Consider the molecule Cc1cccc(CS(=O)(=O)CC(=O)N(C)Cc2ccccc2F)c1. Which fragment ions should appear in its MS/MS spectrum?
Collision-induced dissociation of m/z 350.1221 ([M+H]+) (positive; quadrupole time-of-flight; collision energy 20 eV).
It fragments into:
# DOMINANT [30-100%]
105.0701, 109.0451, 213.1079
# INTERMEDIATE [5-30%]
286.1596, 350.1220
